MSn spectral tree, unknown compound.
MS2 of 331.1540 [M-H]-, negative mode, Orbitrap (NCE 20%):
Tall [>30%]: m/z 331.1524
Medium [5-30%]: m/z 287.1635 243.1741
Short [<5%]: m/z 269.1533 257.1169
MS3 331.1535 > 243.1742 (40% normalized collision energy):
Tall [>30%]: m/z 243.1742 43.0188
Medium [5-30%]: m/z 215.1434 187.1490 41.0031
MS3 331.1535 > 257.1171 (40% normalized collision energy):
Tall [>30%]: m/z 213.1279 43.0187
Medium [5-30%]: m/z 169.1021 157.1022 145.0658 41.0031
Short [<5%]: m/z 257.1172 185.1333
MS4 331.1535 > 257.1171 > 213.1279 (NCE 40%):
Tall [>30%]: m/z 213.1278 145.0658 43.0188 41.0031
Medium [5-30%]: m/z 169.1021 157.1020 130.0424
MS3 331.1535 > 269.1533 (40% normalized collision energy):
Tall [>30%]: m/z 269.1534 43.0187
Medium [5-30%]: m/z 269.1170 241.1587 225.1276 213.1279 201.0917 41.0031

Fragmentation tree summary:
C19H23O5- -(C2O4)-> C17H23O-
C19H23O5- -(C3H6O2)-> C16H17O3- -(CO2)-> C15H17O-
C19H23O5- -(CH2O3)-> C18H21O2-
Formula: C19H24O5
Smiles: C=C1CC23CC1CCC2C12CCC(O)C(C)(C(=O)O1)C2C3C(=O)O
Name: Gibberellin A4
